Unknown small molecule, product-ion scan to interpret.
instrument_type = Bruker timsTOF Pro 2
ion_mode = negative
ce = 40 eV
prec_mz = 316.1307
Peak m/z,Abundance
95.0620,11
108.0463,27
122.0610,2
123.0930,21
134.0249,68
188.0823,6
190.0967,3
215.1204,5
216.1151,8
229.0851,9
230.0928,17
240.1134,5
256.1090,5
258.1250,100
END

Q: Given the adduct [M-H]-, what is the neutral mass? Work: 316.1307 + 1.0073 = 317.1380 Da.
Candidate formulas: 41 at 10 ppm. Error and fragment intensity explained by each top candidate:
C16H19N3O4 +1.3 ppm, 100%
C9H16FN9O3 +6.2 ppm, 100%
C14H16FN7O -6.5 ppm, 100%
Rather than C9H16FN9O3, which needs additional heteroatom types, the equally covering C16H19N3O4 is selected (+1.3 ppm, RDBE 9).
Interpretation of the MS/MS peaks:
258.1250 C14H16N3O2-, loss of C2H2O2
256.1090 C14H14N3O2-, loss of acetic acid (C2H4O2)
240.1134 C14H14N3O-, loss of C2H4O3
230.0928 C12H12N3O2-, loss of C4H6O2
216.1151 C12H14N3O-, loss of C4H4O3
134.0249 C7H4NO2-, loss of C9H14N2O2
123.0930 C7H11N2-, loss of C9H7NO4
108.0463 C6H6NO-, loss of C10H12N2O3
95.0620 C5H7N2-, loss of C11H11NO4
Structure: O=C(Nc1cccc(OCC(=O)O)c1)c1c(C)nn(CC)c1C (C16H19N3O4).
